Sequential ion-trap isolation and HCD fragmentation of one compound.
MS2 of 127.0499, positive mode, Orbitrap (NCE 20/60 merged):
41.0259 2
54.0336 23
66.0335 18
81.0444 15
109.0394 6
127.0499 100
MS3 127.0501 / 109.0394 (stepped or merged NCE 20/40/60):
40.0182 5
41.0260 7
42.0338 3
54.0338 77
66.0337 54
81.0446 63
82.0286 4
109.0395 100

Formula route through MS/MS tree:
C5H7N2O2+, minus H2O gives C5H5N2O+
- Selected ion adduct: [M+H]+
- From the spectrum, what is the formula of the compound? C5H6N2O2
- Class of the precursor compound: Azoles
- NPClassifier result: Alkaloids / Histidine alkaloids
- Identify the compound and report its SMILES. Cc1ncc(C(=O)O)[nH]1
- Putative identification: 2-Methyl-1H-imidazole-4-carboxylic acid
